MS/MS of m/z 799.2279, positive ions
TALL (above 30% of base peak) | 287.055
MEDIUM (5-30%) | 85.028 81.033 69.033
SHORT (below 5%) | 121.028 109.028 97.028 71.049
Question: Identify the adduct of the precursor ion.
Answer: [M+H]+
Question: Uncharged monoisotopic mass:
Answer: 798.2219
Question: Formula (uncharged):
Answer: C35H42O21
Question: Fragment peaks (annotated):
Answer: 287.055 C15H11O6+; 85.028 C4H5O2+; 81.033 C5H5O+
Question: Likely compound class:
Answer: Flavonoid glycosides
Question: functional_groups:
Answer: ester, phenol, alcohol, glycoside, benzene ring
Question: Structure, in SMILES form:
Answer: O1C(COC(C)=O)C(O)C(O)C(OC2OC(C)C(O)C(O)C2O)C1Oc1c(-c2ccc(O)cc2)oc2cc(OC3OC(CO)C(O)C(O)C3O)cc(O)c2c1=O
Question: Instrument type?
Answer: Orbitrap ID-X
Question: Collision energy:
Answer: 60% (normalized)
